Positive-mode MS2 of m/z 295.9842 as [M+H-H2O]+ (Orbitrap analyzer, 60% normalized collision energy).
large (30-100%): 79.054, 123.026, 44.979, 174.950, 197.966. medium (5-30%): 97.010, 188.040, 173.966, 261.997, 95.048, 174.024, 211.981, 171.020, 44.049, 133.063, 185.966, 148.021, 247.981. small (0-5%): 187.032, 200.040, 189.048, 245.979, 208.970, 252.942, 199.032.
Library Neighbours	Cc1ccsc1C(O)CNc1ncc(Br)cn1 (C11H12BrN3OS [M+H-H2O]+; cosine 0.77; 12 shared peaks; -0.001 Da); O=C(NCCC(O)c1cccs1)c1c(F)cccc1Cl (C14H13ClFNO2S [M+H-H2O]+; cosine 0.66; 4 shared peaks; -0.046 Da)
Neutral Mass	312.9884
Formula	C11H12BrN3OS
Smiles	CC(O)(CNc1ncc(Br)cn1)c1cccs1
